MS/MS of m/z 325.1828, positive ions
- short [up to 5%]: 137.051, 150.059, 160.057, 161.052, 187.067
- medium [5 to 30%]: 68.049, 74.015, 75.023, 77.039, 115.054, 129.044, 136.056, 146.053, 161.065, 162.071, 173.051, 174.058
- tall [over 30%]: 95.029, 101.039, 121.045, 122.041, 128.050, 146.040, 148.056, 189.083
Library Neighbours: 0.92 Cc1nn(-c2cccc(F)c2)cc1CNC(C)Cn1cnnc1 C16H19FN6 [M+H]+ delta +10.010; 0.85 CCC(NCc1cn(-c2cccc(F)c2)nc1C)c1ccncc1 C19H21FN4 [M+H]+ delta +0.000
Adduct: [M+H]+
Neutral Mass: 324.1750
Candidate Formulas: C19H21FN4 (+1.5 ppm), C15H26F2O5 (+2.1 ppm), C18H25FO4 (+5.7 ppm), C14H24N6OS (+7.1 ppm), C13H26ClFN4O2 (+8.3 ppm); 31 CHNOPSFCl formulas within 10 ppm
Formula: C19H21FN4
Fragments: 189.083 C11H10FN2+, 101.039 C8H5+, 95.029 C6H4F+
Smiles: c1cc(CC(C)NCc2cn(-c3cccc(F)c3)nc2C)ccn1
Instrument: Bruker timsTOF Pro 2
Collision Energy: 60 eV
Ccs: 185.4
